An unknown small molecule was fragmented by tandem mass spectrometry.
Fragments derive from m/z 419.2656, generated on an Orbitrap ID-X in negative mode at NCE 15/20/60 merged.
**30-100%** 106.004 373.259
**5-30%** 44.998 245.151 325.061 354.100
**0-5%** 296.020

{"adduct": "[M+HCOO]-", "neutral_mass": "374.2682", "neutral_losses": "CH2O2 (formic acid from the adduct) to 373.259", "formula": "C21H34N4O2", "groups": "tertiary amine; aniline nitrogen; nitrile; morpholine", "smiles": "CCCCC1CCC(c2nc(C#N)c(NCCCN3CCOCC3)o2)CC1"}
